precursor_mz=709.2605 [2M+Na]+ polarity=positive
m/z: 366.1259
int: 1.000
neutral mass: 343.1366
formula: C15H22FN3O3S
fragments: 366.1259 C15H22FN3NaO3S+
instrument: Bruker timsTOF Pro 2
collision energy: 40 eV
ccs: 245.1
